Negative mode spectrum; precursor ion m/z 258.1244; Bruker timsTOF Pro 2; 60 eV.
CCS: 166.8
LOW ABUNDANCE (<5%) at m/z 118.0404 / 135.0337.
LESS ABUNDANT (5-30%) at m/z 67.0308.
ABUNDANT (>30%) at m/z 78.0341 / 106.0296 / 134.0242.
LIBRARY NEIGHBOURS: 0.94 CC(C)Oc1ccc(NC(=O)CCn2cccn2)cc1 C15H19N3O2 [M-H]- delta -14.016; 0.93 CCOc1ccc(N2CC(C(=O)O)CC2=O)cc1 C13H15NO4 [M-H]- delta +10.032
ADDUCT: [M-H]-
NEUTRAL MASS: 259.1321
FORMULA: C14H17N3O2
FRAGMENTS: 135.0337 C7H5NO2-, 134.0242 C7H4NO2-, 118.0404 C6H4N3-, 106.0296 C6H4NO-, 78.0341 C5H4N-, 67.0308 C3H3N2-
SMILES: CCOc1ccc(NC(=O)CCn2cccn2)cc1
